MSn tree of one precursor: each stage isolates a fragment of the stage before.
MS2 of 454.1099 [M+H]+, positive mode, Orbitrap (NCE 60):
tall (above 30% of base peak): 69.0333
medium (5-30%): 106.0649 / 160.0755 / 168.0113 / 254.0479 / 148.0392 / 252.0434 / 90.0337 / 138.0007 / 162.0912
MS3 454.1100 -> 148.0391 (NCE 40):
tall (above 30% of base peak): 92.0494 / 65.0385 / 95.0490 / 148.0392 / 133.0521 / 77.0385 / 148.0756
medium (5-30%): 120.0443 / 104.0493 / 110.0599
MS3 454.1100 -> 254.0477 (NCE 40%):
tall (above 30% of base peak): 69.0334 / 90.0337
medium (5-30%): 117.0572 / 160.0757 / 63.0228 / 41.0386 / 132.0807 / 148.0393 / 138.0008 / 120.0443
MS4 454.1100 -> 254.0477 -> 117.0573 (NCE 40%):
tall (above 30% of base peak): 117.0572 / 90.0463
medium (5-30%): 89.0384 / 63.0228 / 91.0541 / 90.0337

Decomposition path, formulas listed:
C19H24N3O6S2+ -(C11H18N2O4S2)-> C8H6NO2+
C19H24N3O6S2+ -(C8H12N2O2S)-> C11H12NO4S+ -(C3H5O4S)-> C8H7N+
So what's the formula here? C19H23N3O6S2. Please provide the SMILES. COc1ccc(N2C(=O)C(C)CS2(=O)=O)cc1S(=O)(=O)N(C)CCc1ccncc1.
